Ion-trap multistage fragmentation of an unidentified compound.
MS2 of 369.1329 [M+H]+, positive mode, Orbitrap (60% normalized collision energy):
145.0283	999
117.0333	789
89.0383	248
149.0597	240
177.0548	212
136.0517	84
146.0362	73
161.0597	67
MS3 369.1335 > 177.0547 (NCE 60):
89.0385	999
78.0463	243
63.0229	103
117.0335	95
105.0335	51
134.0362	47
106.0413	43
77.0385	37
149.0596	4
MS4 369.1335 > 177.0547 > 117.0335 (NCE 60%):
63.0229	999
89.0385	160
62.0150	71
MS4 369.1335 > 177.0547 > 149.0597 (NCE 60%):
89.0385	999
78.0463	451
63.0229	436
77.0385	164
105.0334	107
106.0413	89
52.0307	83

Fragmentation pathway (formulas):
C21H21O6+ -(C11H12O3)-> C10H9O3+ -(C2H4O2)-> C8H5O+
C21H21O6+ -(C11H12O3)-> C10H9O3+ -(CO)-> C9H9O2+
Molecular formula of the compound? C21H20O6. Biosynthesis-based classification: Shikimates and Phenylpropanoids; Diarylheptanoids; Linear diarylheptanoids. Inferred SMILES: COc1cc(C=CC(=O)C=C(O)C=Cc2ccc(O)c(OC)c2)ccc1O. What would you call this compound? (1E,4Z,6E)-5-hydroxy-1,7-bis(4-hydroxy-3-methoxyphenyl)hepta-1,4,6-trien-3-one.
